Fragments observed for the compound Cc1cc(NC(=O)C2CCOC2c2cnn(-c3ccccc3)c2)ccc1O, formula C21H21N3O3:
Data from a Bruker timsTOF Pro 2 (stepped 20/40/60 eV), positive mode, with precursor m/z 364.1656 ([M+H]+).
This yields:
Big peaks (30-100%): [364.1675]
Mid-size peaks (5-30%): [122.0607,197.1083,215.1188]
Small peaks (0-5%): [77.0393,94.0656,104.0501,145.0769,150.0555,157.0781,170.0971,182.0846,183.0915,202.0869,278.1297]
Collision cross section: 197.9
